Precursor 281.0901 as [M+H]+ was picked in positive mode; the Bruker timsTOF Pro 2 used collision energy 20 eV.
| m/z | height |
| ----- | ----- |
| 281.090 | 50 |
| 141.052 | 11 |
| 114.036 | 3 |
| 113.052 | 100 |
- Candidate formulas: C14H11F3N2O (+1.7 ppm), C12H16N4S2 (+4.2 ppm), C16H12N2O3 (-7.0 ppm), C11H12N4O5 (+7.3 ppm); 36 CHNOPSFCl formulas within 10 ppm
- Assigned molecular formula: C14H11F3N2O
- RDB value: 9
- Propose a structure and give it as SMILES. CC(C(=O)Nc1ccncc1F)c1c(F)cccc1F
- Compound: 2-(2,6-difluorophenyl)-N-(3-fluoropyridin-4-yl)propanamide
